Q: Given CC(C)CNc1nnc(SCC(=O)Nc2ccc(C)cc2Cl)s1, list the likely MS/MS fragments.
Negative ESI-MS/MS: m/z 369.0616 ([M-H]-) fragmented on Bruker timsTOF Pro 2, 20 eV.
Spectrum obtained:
97.078=3,156.060=5 C6H10N3S-,187.025=100,195.034=4,213.002=21,214.010=18 C9H9ClNOS-,369.062=19 C15H18ClN4OS2-
Collision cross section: 191.4
